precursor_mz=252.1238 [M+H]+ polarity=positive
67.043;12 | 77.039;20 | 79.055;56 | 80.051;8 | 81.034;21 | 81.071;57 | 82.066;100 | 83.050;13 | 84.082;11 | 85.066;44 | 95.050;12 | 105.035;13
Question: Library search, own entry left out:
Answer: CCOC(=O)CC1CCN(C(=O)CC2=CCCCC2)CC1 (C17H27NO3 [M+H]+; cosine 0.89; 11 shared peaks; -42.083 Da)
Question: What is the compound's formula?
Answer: C13H17NO4
Question: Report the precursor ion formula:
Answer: C13H18NO4+
Question: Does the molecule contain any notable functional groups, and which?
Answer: carboxylic acid, amide, piperidine, furan
Question: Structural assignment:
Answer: O=C(O)CC1CCN(C(=O)Cc2ccoc2)CC1
Question: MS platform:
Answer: Bruker timsTOF Pro 2
Question: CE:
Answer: 60 eV
Question: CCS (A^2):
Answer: 156.9
